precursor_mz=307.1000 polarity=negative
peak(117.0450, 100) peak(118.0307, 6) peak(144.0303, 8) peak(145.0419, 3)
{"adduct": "[M-H]-", "neutral_mass": "308.1073", "formula": "C17H13FN4O", "groups": "aniline nitrogen, nitrile, benzene ring, aryl fluoride", "smiles": "Cc1ccc(-c2noc(CNc3ccc(C#N)cc3)n2)cc1F", "instrument": "Bruker timsTOF Pro 2", "collision_energy": "60 eV", "ccs": "203.2"}
